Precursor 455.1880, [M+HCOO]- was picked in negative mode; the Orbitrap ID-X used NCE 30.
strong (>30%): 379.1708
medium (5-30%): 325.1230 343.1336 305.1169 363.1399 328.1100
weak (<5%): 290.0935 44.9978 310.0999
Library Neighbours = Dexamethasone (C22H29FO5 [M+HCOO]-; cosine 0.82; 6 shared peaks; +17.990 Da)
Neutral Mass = 410.1905
Candidate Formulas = C17H29ClF2N4O3 (+0.4 ppm), C22H28F2O5 (-1.7 ppm), C18H24F6N4 (-1.8 ppm), C17H34N2O5S2 (-2.7 ppm), C23H32F2S2 (-3.8 ppm); 56 CHNOPSFCl formulas within 5 ppm
Formula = C22H28F2O5
Precursor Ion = C23H29F2O7-
Class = Hydroxysteroids
Groups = ketone; alcohol; steroid-type tetracycle
Smiles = CC1CC2C3CC(F)C4=CC(=O)C=CC4(C)C3(F)C(O)CC2(C)C1(O)C(=O)CO
